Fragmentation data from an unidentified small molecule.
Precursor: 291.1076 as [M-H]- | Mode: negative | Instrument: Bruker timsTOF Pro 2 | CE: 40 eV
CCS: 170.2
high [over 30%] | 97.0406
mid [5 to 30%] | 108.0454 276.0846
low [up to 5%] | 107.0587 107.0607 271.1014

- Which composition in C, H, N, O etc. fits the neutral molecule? C11H15F3N4O2
- Write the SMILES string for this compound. Cn1cc(C(=O)NC2CCN(CC(F)(F)F)C2)[nH]c1=O
